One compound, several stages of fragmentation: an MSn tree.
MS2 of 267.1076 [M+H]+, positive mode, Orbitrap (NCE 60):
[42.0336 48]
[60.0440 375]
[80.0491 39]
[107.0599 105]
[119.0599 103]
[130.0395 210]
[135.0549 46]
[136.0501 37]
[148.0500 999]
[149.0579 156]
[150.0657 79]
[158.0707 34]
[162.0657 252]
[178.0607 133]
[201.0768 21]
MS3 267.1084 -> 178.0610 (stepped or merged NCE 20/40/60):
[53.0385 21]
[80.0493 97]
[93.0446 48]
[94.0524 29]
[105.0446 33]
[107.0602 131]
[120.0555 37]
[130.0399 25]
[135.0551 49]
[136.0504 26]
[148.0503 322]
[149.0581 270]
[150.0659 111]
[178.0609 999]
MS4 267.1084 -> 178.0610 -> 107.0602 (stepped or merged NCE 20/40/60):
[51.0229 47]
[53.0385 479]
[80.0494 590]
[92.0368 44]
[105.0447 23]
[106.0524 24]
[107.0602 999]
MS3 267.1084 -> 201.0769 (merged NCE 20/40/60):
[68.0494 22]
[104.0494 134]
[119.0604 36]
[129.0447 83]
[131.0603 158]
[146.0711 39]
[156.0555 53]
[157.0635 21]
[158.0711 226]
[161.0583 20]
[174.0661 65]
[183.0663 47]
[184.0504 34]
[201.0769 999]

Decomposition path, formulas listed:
C11H15N4O4+ -(C3H7NO2)-> C8H8N3O2+
C11H15N4O4+ -(CH6O3)-> C10H9N4O+
Give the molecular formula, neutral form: C11H14N4O4
What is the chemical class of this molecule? Organoheterocyclic compounds / Pyrrolopyrimidines
Proposed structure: O=c1nc[nH]c2c(C3NC(CO)C(O)C3O)c[nH]c12
Proper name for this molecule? Forodesine
